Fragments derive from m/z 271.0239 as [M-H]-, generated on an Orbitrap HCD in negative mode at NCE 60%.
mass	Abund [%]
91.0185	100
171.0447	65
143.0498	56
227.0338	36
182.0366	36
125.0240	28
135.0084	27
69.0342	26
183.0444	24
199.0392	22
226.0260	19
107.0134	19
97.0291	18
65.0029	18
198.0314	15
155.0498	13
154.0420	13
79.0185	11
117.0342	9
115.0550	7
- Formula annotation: C14H8O6
- Which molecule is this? 2,8-dihydroxy-9-oxo-9h-xanthene-6-carboxylic acid
- Identify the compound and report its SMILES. O=C(O)c1cc(O)c2c(=O)c3cc(O)ccc3oc2c1
